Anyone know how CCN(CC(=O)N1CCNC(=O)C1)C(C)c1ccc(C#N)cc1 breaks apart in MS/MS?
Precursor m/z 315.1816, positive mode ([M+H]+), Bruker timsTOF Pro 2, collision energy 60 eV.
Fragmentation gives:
over 30%: 103.0552, 130.0661
5 to 30%: 77.0396
up to 5%: 101.0724, 102.0348, 102.0476, 128.0501
CCS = 174.6
